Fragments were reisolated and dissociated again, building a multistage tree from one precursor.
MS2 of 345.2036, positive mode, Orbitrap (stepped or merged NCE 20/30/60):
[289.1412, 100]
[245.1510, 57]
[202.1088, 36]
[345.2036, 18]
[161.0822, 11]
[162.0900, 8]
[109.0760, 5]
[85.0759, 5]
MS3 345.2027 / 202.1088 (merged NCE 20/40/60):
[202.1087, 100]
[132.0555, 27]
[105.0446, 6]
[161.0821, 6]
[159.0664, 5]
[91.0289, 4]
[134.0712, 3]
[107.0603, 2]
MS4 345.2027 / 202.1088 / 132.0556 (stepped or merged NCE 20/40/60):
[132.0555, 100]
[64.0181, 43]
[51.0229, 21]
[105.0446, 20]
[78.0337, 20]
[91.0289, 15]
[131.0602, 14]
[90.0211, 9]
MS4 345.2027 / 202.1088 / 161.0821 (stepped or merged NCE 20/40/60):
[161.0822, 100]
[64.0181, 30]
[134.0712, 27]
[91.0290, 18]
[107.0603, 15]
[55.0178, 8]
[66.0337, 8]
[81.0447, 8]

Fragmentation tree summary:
C17H25N6O2+, minus C7H13NO2 gives C10H12N5+, minus C3H6N2 gives C7H6N3+
C17H25N6O2+, minus C7H13NO2 gives C10H12N5+, minus C2H3N gives C8H9N4+
Adduct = [M+H]+
Formula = C17H24N6O2
Smiles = Cn1cc(-c2cncc(N3CCN(C(=O)OC(C)(C)C)CC3)n2)cn1
